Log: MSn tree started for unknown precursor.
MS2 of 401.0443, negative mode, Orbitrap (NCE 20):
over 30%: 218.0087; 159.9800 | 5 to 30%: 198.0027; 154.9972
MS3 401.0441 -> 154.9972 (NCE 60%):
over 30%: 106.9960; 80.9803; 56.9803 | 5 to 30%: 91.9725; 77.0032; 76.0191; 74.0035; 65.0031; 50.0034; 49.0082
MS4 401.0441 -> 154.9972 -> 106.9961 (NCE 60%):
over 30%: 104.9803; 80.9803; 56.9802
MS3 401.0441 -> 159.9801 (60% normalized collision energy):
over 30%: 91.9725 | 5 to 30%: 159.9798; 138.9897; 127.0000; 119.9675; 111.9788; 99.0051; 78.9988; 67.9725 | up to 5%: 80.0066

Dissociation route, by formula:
C16H15F2N2O4S2- -(C9H11FN2O3S)-> C7H4FOS- -(CHFO)-> C6H3S-
C16H15F2N2O4S2- -(C10H13N2O3S)-> C6H2F2OS-
1. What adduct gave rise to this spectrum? [M-H]-
2. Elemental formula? C16H16F2N2O4S2
3. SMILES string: NC(=O)COc1c(F)cc(SCCNS(=O)(=O)c2ccccc2)cc1F
4. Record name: PEPA
